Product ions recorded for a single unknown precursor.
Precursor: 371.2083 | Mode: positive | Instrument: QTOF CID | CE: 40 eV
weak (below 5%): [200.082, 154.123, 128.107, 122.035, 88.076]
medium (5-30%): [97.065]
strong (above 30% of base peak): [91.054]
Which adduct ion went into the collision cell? [M+H]+. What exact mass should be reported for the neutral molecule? 370.2005. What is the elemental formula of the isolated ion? C20H27N4O3+. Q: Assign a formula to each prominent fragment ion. 97.065 C6H9O+, 91.054 C7H7+. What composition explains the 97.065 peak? C6H9O+. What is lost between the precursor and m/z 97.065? C14H18N4O2. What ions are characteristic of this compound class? 91.054 = benzyl/tropylium. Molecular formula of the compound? C20H26N4O3. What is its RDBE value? 10. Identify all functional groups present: urea; benzene ring; morpholine; pyrazole. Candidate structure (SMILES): CC1CN(C(=O)Nc2cnn(Cc3ccccc3)c2)CC2(CCOC2C)O1. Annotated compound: N-(1-benzyl-1H-pyrazol-4-yl)-1,7-dimethyl-2,6-dioxa-9-azaspiro[4.5]decane-9-carboxamide.
